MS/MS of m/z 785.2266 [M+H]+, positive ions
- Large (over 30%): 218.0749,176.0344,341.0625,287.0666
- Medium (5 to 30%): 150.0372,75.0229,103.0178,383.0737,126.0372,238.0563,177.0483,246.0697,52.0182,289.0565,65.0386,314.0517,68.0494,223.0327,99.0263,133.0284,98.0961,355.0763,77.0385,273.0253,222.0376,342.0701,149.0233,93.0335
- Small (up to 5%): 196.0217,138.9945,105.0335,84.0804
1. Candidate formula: C38H37ClN8O7S
2. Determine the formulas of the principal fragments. 246.0697 C12H12N3OS+; 218.0749 C11H12N3S+; 177.0483 C9H9N2S+; 176.0344 C9H6NO3+; 103.0178 C7H3O+; 75.0229 C6H3+; 65.0386 C5H5+; 52.0182 C3H2N+
3. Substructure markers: 77.0385 = phenyl
4. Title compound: dBET1
5. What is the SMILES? C1CC(N2C(=O)c3cccc(OCC(=O)NCCCCNC(=O)CC4N=C(c5ccc(Cl)cc5)c5c(sc(C)c5C)-n5c(C)nnc54)c3C2=O)C(=O)NC1=O
6. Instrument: Orbitrap ID-X, MSn scans merged into one pseudo-MS2
7. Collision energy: merged NCE 20/40/45/60
